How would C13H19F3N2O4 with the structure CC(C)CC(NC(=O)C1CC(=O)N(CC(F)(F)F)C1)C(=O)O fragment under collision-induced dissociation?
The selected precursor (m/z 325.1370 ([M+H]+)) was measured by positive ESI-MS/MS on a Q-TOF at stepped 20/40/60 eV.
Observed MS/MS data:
strong (>30%): 279.132 86.097 166.048
medium (5-30%): 110.022 138.053 146.042 112.038 325.136
weak (<5%): 211.069 168.103 132.103 194.044 96.045 92.032 223.068 307.126 98.041
CCS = 176.3
